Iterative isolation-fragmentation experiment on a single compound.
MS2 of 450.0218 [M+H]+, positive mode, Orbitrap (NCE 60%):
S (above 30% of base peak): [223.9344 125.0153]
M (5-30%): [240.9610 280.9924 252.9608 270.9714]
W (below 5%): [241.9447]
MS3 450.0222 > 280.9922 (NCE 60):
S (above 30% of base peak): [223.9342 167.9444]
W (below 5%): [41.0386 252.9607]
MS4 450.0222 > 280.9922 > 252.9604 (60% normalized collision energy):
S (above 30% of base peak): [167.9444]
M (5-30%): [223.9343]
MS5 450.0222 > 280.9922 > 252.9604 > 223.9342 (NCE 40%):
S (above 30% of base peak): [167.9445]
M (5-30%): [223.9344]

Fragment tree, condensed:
C19H18BrClN3O3+ -(C8H8ClNO)-> C11H10BrN2O2+ -(C2H4)-> C9H6BrN2O2+ -(CH3N)-> C8H3BrNO2+
1. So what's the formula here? C19H17BrClN3O3
2. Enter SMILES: O=C(CCCn1c(=O)[nH]c2ccc(Br)cc2c1=O)NCc1cccc(Cl)c1
